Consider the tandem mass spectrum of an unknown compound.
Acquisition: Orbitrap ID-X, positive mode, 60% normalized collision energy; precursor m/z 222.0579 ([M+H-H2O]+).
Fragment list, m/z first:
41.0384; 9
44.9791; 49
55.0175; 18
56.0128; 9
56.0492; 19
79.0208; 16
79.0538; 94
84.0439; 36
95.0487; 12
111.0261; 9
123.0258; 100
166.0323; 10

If [M+H-H2O]+ is correct, the neutral compound is 222.0579 + 17.0033 = 239.0612 Da.
There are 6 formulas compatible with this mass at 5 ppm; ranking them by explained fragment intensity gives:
C11H13NO3S -1.8 ppm, 100%
C8H11F2NO5 +2.8 ppm, 52%
C6H14ClN5OS +1.8 ppm, 50%
Note: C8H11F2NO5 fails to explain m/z 166.0323, but C11H13NO3S accounts for it as C8H8NOS+.
Selected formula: C11H13NO3S (error -1.8 ppm, RDBE 6).
Peak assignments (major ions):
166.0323 C8H8NOS+, loss of C3H4O
123.0258 C7H7S+, loss of C4H5NO2
111.0261 C6H7S+, loss of C5H5NO2
95.0487 C6H7O+, loss of C5H5NOS
84.0439 C4H6NO+, loss of C7H6OS
56.0492 C3H6N+, loss of C8H6O2S
56.0128 C2H2NO+, loss of C9H10OS
55.0175 C3H3O+, loss of C8H9NOS
41.0384 C3H5+, loss of C8H7NO2S
Interpreted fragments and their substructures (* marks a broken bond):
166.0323 *C(=O)N1CCc2sccc2C1
123.0258 *CCc1sccc1C*
Final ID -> O=C(O)CCC(=O)N1CCc2sccc2C1 | C11H13NO3S
